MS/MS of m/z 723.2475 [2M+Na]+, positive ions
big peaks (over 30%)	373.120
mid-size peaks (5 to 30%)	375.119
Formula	C17H22N2O4S
Instrument	Bruker timsTOF Pro 2
Collision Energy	20 eV
Ccs	266.2
